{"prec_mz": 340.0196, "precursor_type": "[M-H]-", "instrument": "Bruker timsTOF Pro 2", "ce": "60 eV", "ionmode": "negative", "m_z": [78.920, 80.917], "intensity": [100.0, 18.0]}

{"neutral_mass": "341.0263", "precursor_ion": "C14H15BrNO4-", "fragments": "78.920 Br-", "diagnostic_ions": "78.920 = bromide", "formula": "C14H16BrNO4", "rdbe": "7", "groups": "carboxylic acid; amide; benzene ring; aryl bromide", "smiles": "Cc1c(NC(=O)C2CCCCO2)cc(Br)cc1C(=O)O"}
